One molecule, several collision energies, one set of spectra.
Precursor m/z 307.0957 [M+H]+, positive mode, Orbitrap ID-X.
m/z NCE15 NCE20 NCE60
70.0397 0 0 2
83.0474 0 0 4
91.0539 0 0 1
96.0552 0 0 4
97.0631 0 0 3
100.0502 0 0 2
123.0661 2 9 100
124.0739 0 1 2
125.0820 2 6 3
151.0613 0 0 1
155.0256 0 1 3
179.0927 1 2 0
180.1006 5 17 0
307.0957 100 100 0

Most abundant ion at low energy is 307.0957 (C14H16ClN4O2+); at high energy it is 123.0661 (C5H7N4+).
{"formula": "C14H15ClN4O2", "name": "2-(3-CHLOROPHENOXY)-1-{5H,6H,7H,8H-[1,2,4]TRIAZOLO[4,3-A]PYRAZIN-7-YL}PROPAN-1-ONE", "smiles": "CC(Oc1cccc(Cl)c1)C(=O)N1CCn2cnnc2C1"}
